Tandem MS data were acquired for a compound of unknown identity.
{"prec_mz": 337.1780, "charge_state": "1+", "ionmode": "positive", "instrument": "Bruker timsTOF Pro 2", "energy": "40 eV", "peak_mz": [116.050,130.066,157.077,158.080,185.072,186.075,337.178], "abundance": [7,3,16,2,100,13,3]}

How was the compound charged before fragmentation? [M+H]+. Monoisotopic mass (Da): 336.1699. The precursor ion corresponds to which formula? C18H21N6O+. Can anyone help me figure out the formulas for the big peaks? 185.072 C11H9N2O+; 157.077 C10H9N2+; 130.066 C9H8N+; 116.050 C8H6N+. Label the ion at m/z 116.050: C8H6N+. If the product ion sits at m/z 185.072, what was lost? C7H12N4. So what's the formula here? C18H20N6O. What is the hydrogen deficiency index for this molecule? 12. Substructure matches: amide, benzene ring, pyrazole. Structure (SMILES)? CCc1nnc2n1CCN(C(=O)c1ccc(-n3ccc(C)n3)cc1)C2. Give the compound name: 1-(4-{3-ethyl-5H,6H,7H,8H-[1,2,4]triazolo[4,3-a]pyrazine-7-carbonyl}phenyl)-3-methyl-1H-pyrazole.
